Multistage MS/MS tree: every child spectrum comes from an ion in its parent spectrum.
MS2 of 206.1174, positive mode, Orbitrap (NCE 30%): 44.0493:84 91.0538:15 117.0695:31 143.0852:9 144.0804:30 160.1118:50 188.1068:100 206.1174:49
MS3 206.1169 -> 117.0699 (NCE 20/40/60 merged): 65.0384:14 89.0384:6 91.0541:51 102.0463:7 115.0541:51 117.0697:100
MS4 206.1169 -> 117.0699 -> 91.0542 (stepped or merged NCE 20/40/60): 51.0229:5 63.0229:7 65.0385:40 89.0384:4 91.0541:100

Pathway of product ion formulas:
C12H16NO2+ -(C3H7NO2)-> C9H9+ -(C2H2)-> C7H7+
Q: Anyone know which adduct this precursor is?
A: [M+H]+
Q: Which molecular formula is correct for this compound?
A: C12H15NO2
Q: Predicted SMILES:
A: c1ccccc1C1CNCC(C(=O)O)C1
